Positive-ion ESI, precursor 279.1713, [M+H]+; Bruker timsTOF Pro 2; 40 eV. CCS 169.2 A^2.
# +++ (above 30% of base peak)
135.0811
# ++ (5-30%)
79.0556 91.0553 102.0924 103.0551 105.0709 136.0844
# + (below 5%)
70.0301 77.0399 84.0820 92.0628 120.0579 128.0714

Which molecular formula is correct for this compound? C15H22N2O3. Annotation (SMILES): COc1cc(C)cc(CNC(=O)N2CCOCC2C)c1. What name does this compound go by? N-[(3-methoxy-5-methylphenyl)methyl]-3-methylmorpholine-4-carboxamide.
